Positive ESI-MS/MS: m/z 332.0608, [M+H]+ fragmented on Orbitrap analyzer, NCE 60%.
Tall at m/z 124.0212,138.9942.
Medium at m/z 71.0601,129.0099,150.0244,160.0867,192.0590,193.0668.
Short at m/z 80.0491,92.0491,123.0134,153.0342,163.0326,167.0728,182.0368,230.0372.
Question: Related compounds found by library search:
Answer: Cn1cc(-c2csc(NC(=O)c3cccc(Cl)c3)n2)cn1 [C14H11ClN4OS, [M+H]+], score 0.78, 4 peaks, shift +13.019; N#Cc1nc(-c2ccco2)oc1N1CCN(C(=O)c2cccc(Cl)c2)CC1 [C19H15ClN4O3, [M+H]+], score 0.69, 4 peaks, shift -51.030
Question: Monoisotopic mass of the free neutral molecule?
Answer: 331.0546
Question: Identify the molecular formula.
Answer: C16H14ClN3OS
Question: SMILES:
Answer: O=C(c1cccc(Cl)c1)N1CCN=C1SCc1cccnc1
